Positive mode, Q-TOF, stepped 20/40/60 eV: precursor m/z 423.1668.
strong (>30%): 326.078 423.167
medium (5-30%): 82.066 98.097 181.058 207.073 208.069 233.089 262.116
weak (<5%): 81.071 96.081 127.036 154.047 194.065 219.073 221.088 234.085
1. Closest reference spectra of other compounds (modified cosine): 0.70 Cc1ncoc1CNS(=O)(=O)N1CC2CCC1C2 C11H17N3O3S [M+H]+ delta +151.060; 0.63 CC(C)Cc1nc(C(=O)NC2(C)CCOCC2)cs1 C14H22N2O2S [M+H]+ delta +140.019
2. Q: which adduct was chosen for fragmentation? [M+H]+
3. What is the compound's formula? C20H24F2N4O2S
4. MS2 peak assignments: 326.078 C14H14F2N3O2S+, 262.116 C14H14F2N3+, 234.085 C12H10F2N3+, 233.089 C13H11F2N2+, 207.073 C11H9F2N2+, 181.058 C9H7F2N2+, 98.097 C6H12N+, 82.066 C5H8N+
5. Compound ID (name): 2-({4-[5-(3,4-difluorophenyl)-1H-imidazol-2-yl]piperidin-1-yl}sulfonyl)-2-azabicyclo[2.2.1]heptane
6. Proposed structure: O=S(=O)(N1CCC(c2ncc(-c3ccc(F)c(F)c3)[nH]2)CC1)N1CC2CCC1C2
